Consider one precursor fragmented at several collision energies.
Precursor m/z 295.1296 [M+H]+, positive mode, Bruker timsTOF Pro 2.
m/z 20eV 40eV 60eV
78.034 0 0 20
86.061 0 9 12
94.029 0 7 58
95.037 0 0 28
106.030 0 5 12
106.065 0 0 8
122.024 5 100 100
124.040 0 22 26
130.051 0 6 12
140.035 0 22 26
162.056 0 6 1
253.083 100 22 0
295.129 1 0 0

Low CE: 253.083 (C11H13N2O5+) most intense. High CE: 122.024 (C6H4NO2+) most intense.
Fragments: 253.083 C11H13N2O5+; 140.035 C6H6NO3+; 130.051 C5H8NO3+; 124.040 C6H6NO2+; 122.024 C6H4NO2+; 106.030 C6H4NO+; 95.037 C5H5NO+; 94.029 C5H4NO+
Formula: C14H18N2O5
Smiles: CC(C)Oc1ccc(C(=O)N2CCOCC2C(=O)O)cn1
